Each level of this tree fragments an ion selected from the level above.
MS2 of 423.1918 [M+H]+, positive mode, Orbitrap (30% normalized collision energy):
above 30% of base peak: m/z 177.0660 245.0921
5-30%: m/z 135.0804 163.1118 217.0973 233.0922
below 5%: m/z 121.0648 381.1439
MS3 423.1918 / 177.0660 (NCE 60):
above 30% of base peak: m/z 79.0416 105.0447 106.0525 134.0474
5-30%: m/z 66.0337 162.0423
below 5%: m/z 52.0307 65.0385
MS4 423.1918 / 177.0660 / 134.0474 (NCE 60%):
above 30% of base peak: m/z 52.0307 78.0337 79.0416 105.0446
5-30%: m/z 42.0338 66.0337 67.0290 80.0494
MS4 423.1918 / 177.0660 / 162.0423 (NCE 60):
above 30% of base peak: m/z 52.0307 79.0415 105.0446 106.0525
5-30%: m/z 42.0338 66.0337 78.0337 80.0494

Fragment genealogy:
C24H27N2O5+, minus C15H18O3 gives C9H9N2O2+, minus C2H3O gives C7H6N2O+
C24H27N2O5+, minus C15H18O3 gives C9H9N2O2+, minus CH3 gives C8H6N2O2+
formula: C24H26N2O5
smiles: COc1ccc(NC(=O)c2ccco2)cc1NC(=O)COc1cc(C)ccc1C(C)C
